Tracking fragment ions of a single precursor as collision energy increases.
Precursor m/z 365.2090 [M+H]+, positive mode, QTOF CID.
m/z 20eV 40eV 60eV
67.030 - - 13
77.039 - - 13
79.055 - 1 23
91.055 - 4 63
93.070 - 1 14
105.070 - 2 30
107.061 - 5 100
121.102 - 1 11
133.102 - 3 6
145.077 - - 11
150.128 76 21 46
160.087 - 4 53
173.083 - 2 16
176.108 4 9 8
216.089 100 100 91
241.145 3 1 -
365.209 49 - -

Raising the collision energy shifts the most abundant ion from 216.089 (C10H10N5O+) to 107.061 (C6H7N2+).
Q: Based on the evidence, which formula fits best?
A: C20H24N6O
Q: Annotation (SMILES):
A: Cc1cc(C)nc(-n2nccc2NC(=O)N2CC3C4C=CC(CC4)C3C2)n1
